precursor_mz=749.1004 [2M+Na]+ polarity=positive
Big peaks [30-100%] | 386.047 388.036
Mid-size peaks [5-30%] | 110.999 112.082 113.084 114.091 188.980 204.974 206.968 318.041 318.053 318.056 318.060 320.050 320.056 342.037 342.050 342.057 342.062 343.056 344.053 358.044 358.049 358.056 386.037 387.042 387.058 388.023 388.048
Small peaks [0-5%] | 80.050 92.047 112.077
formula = C14H18ClNO6S
smiles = COCC1(C(=O)O)CCCN1S(=O)(=O)c1ccc(Cl)cc1OC
instrument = Bruker timsTOF Pro 2
collision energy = 60 eV
ccs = 264.7
